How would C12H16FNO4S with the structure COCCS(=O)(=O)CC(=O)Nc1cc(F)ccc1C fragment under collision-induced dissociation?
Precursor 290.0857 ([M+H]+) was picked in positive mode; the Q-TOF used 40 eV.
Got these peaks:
up to 5%	106.0662, 121.0562, 124.0598, 136.0535
5 to 30%	109.0476, 123.0117, 124.0552, 148.0568, 152.0509
over 30%	111.0485, 126.0726, 138.0719
